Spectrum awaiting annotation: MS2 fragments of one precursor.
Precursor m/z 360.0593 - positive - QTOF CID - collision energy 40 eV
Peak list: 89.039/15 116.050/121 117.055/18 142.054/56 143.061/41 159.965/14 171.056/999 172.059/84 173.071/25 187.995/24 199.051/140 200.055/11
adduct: [M+H]+
neutral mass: 359.0511
formula: C15H13N5O2S2
rdbe: 12
smiles: CCSc1nnc(NC(=O)c2nn(-c3ccccc3)ccc2=O)s1
